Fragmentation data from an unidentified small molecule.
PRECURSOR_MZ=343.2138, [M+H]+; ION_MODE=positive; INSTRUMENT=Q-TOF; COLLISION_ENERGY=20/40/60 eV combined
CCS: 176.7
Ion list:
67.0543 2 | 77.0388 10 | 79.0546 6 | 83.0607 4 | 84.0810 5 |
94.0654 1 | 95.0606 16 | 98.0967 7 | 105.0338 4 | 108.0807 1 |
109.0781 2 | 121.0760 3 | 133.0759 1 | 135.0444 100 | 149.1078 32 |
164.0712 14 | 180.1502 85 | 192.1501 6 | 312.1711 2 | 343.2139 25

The [M+H]+ assignment implies a neutral mass of 343.2138 - 1.0073 = 342.2065 Da.
Formula: C19H26N4O2, +2.8 ppm, RDBE 9 (one of 33 candidates at 10 ppm).
The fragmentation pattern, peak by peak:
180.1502 C10H18N3+, loss of C9H9NO2
164.0712 C9H10NO2+, loss of C10H17N3
149.1078 C9H13N2+, loss of C10H14N2O2
135.0444 C8H7O2+, loss of C11H20N4
95.0606 C5H7N2+, loss of C14H20N2O2
Structural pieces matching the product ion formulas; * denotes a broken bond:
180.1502 *C1CCCN(C)C1c1ccnn1C
164.0712 *CNCc1cccc2c1OCO2
135.0444 *Cc1cccc2c1OCO2
95.0606 *C(*)c1ccnn1C
The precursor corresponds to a C19H26N4O2 species with structure n1(C)nccc1C1C(CNCc2cccc3c2OCO3)CCCN1C.
